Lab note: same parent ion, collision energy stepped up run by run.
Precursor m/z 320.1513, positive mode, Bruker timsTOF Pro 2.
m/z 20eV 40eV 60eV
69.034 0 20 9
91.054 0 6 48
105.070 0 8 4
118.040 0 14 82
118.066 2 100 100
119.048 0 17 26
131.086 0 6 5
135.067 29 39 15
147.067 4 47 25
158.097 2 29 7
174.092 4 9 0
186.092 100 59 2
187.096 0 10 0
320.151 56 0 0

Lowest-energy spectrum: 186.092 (C12H12NO+) on top. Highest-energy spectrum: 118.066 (C8H8N+) on top.
adduct: [M+H]+
fragments: 186.092 C12H12NO+; 158.097 C11H12N+; 147.067 C7H7N4+; 135.067 C6H7N4+; 118.066 C8H8N+; 118.040 C6H4N3+; 91.054 C7H7+
formula: C18H17N5O
smiles: Cc1ccc(-c2nc(CCNc3ncnc4[nH]ccc34)co2)cc1
